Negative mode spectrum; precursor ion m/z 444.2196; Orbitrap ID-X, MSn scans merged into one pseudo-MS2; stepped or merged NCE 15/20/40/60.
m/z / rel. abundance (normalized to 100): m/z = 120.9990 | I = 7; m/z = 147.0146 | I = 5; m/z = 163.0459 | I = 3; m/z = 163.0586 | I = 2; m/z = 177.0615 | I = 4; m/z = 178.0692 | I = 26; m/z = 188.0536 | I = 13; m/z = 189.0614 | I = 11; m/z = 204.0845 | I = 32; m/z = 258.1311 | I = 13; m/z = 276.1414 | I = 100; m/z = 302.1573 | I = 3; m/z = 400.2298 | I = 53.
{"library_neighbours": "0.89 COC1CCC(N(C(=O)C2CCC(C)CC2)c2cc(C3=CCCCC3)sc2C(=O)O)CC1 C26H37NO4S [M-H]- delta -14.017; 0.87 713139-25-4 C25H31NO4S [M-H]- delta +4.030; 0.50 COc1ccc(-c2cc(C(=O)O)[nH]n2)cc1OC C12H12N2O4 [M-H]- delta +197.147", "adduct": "[M-H]-", "candidate_formulas": "C16H34F3N7S2 (-0.1 ppm), C26H28FN5O (-2.0 ppm), C25H35NO4S (-4.0 ppm), C20H35N3O6S (+5.0 ppm); 53 CHNOPSFCl formulas within 5 ppm", "formula": "C25H35NO4S", "precursor_ion": "C25H34NO4S-", "fragments": "400.2298 C24H34NO2S-; 276.1414 C16H22NOS-; 258.1311 C16H20NS-; 204.0845 C12H14NS-; 189.0614 C11H11NS-; 188.0536 C11H10NS-; 178.0692 C10H12NS-; 177.0615 C10H11NS-", "neutral_losses": "CO2 (carbon dioxide) to 400.2298", "class": "Organoheterocyclic compounds > Thiophenes > Thiophene carboxylic acids and derivatives", "name": "Lomibuvir", "smiles": "CC1CCC(C(=O)N(c2cc(C#CC(C)(C)C)sc2C(=O)O)C2CCC(O)CC2)CC1"}
